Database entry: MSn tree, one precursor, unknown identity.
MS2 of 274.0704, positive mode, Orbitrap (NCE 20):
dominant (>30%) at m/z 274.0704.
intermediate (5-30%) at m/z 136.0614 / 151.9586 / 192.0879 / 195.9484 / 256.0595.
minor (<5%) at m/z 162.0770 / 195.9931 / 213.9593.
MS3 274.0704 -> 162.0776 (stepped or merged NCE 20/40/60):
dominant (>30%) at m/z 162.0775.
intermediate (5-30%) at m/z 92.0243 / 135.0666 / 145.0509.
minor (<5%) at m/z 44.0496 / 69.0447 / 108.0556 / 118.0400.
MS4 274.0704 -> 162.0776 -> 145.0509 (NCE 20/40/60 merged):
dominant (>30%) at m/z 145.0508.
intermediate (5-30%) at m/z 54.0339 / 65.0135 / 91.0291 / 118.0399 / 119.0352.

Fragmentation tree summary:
C8H13N5O4P+ -(CH5O4P)-> C7H8N5+ -(H3N)-> C7H5N4+
Q: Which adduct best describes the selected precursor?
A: [M+H]+
Q: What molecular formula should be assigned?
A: C8H12N5O4P
Q: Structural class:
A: Organoheterocyclic compounds > Imidazopyrimidines > Purines and purine derivatives
Q: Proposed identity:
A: Adefovir
Q: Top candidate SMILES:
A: Nc1ncnc2c1ncn2CCOCP(=O)(O)O
